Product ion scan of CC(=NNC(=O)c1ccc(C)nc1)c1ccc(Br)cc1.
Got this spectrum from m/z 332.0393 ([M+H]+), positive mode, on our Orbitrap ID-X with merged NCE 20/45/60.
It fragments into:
332.039 100 C15H15BrN3O+
135.055 31 C7H7N2O+
119.060 24 C7H7N2+
107.060 3 C6H7N2+
94.065 56 C6H8N+
93.057 30 C6H7N+
80.049 5 C5H6N+
